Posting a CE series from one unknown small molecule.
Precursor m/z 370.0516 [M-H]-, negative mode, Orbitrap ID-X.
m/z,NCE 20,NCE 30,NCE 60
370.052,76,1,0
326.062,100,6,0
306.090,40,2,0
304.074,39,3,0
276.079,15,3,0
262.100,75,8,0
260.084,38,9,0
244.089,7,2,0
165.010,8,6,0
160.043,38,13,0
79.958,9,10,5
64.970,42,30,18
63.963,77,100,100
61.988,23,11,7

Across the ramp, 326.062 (C15H17ClNO3S-) is the base peak at the low end and 63.963 (O2S-) at the high end.
Question: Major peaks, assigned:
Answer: 326.062 C15H17ClNO3S-; 306.090 C16H17ClNO3-; 304.074 C16H15ClNO3-; 276.079 C15H15ClNO2-; 262.100 C15H17ClNO-; 260.084 C15H15ClNO-; 160.043 C6H10NO2S-; 79.958 O3S-
Question: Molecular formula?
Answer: C16H18ClNO5S
Question: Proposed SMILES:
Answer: O=C(O)C1CCS(=O)(=O)C12CN(C(=O)CCc1ccccc1Cl)C2
